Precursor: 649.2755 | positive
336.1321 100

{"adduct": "[2M+Na]+", "neutral_mass": "313.1426", "formula": "C17H19N3O3", "precursor_ion": "C34H38N6NaO6+", "fragments": "336.1321 C17H19N3NaO3+", "instrument": "Bruker timsTOF Pro 2", "collision_energy": "40 eV", "ccs": "258.1"}
